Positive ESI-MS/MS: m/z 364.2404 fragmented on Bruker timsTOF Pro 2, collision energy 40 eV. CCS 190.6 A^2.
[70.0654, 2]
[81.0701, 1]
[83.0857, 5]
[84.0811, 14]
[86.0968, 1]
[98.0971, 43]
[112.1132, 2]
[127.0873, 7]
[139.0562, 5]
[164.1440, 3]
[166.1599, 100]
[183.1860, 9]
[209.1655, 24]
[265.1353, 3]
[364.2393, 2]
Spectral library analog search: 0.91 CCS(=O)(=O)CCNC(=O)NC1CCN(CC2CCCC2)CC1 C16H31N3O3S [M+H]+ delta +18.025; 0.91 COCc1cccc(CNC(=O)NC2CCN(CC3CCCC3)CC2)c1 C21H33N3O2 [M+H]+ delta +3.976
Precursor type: [M+H]+
Anyone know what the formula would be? C20H30FN3O2
What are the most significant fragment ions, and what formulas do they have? 166.1599 C11H20N+; 98.0971 C6H12N+; 84.0811 C5H10N+
Annotated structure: COc1cc(F)cc(CNC(=O)NC2CCN(CC3CCCC3)CC2)c1
